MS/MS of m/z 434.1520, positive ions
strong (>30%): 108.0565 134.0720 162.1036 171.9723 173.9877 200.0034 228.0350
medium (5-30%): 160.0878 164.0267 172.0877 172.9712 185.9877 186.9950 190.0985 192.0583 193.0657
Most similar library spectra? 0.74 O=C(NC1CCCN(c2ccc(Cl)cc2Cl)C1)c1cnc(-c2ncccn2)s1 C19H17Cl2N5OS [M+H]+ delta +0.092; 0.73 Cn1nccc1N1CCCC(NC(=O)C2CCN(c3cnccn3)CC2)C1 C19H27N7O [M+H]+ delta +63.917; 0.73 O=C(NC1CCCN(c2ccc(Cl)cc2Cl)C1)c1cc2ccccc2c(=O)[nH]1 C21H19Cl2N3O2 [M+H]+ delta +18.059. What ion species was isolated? [M+H]+. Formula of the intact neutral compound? C21H25Cl2N5O. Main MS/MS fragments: 228.0350 C11H12Cl2N+, 200.0034 C9H8Cl2N+, 171.9723 C7H4Cl2N+, 134.0720 C7H8N3+, 108.0565 C5H6N3+. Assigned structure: O=C(NC1CCCN(c2ccc(Cl)cc2Cl)C1)C1CCN(c2cnccn2)CC1. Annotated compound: N-[1-(2,4-dichlorophenyl)piperidin-3-yl]-1-(pyrazin-2-yl)piperidine-4-carboxamide. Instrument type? Bruker timsTOF Pro 2. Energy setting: 60 eV. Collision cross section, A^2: 203.7.
